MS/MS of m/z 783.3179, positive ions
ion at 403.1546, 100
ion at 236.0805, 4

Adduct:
[2M+Na]+
How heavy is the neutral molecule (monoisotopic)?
380.1649
State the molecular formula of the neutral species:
C21H21FN4O2
Name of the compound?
N-(1-benzyl-5-methyl-1H-pyrazol-3-yl)-7-fluoro-2,3,4,5-tetrahydro-1,4-benzoxazepine-4-carboxamide
Structure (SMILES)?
Cc1cc(NC(=O)N2CCOc3ccc(F)cc3C2)nn1Cc1ccccc1
Instrument:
Bruker timsTOF Pro 2
Energy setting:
40 eV
CCS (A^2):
261.3
